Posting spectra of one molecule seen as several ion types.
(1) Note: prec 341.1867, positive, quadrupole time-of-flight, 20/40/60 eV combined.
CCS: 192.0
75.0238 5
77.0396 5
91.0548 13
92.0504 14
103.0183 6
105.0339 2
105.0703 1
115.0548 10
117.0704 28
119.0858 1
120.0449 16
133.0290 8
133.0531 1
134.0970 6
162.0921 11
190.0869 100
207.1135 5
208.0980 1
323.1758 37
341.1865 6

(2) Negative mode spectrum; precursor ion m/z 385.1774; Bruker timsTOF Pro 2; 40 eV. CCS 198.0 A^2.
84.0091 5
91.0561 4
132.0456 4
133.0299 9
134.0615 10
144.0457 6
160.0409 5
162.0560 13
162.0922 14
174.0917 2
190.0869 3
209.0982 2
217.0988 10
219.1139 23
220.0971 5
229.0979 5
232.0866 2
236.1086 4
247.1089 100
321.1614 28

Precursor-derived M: 340.1794 from 341.1867 as [M+H]+, 340.1792 from 385.1774 as [M+HCOO]-.
Q: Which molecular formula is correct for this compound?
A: C20H24N2O3
Q: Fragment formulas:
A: from the [M+H]+ precursor, 323.1758 C20H23N2O2+; 190.0869 C11H12NO2+; 120.0449 C7H6NO+; 117.0704 C9H9+; 92.0504 C6H6N+
Q: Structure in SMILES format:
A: CCCNC(=O)c1cccc(C(=O)NCC(O)Cc2ccccc2)c1
